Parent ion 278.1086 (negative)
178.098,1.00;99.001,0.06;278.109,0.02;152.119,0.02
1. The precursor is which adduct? [M-H]-
2. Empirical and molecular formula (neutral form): C12H17N5OS
3. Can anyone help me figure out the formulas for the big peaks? 178.098 C9H12N3O-, 99.001 C3H3N2S-
4. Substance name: 3-[5-(2,2-dimethylpropyl)-1H-pyrazol-3-yl]-1-(1,3-thiazol-2-yl)urea
5. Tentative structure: CC(C)(C)Cc1cc(NC(=O)Nc2nccs2)n[nH]1
6. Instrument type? Bruker timsTOF Pro 2
7. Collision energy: 20 eV
8. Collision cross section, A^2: 267.3
